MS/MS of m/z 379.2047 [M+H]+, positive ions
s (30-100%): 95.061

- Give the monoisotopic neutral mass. 378.1968
- Proposed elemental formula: C21H23FN6
- What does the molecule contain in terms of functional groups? tertiary amine, nitrile, benzene ring, pyridine, pyrazole, aryl fluoride
- Structural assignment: Cc1cc(F)cc2c(N3CCCN(Cc4cnn(C)c4)CC3)c(C#N)cnc12
- MS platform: Bruker timsTOF Pro 2
- Collision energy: 60 eV
- Collision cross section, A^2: 189.9
